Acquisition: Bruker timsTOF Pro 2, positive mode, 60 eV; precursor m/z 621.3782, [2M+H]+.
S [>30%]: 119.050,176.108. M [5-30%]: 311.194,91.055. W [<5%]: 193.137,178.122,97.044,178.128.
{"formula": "C17H24F2N2O", "smiles": "CCCNC(=O)c1cccc(CNC2CC(CF)(CF)C2)c1"}
